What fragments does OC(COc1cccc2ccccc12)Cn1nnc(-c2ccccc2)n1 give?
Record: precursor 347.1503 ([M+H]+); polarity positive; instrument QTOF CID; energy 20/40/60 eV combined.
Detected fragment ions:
5–30 % | 128.0625 [C10H8+]	129.0711 [C10H9+]	153.0706 [C12H9+]	165.0708 [C13H9+]
> 30 % | 104.0506	115.0552 [C9H7+]	127.0552 [C10H7+]	147.0674 [C7H7N4+]	155.0862 [C12H11+]	183.0812 [C13H11O+]	203.0935 [C10H11N4O+]	347.1512 [C20H19N4O2+]
Collision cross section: 172.6
